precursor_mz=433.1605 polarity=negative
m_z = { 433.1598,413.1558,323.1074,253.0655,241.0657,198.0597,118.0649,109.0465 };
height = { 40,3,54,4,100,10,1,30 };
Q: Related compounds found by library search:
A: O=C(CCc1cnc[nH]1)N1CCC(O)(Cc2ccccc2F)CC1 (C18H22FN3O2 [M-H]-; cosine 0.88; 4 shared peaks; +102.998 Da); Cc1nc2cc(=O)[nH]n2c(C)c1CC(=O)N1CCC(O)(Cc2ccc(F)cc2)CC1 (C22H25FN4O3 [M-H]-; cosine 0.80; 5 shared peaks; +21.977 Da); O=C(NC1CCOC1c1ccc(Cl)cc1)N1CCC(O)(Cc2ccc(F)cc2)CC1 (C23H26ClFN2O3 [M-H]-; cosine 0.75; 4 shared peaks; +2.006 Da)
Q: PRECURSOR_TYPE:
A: [M-H]-
Q: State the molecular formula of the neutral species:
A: C22H27FN2O4S
Q: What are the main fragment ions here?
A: 323.1074 C15H19N2O4S-, 253.0655 C11H13N2O3S-, 198.0597 C9H12NO2S-, 109.0465 C7H6F-
Q: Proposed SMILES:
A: CC(C)NS(=O)(=O)c1cccc(C(=O)N2CCC(O)(Cc3ccccc3F)CC2)c1
Q: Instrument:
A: Bruker timsTOF Pro 2
Q: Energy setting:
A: stepped 20/40/60 eV
Q: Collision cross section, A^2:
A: 195.7
